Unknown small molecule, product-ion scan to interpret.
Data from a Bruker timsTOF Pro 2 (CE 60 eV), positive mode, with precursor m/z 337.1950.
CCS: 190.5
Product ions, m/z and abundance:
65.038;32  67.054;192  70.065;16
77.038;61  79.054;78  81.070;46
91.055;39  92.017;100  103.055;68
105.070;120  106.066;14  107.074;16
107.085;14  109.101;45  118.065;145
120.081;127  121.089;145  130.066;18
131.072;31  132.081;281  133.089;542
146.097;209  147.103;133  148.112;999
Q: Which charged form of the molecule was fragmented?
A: [M+H]+
Q: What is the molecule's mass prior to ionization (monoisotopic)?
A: 336.1871
Q: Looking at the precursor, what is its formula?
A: C18H29N2O2S+
Q: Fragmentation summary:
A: 148.112 C10H14N+, 133.089 C9H11N+, 132.081 C9H10N+
Q: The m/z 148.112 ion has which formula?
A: C10H14N+
Q: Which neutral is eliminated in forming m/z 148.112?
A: C8H15NO2S
Q: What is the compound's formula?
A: C18H28N2O2S
Q: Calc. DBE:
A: 6
Q: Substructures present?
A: secondary amine, sulfonamide, benzene ring
Q: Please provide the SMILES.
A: CN(C)S(=O)(=O)c1ccc(C(C)NC2CCC23CCCC3)cc1
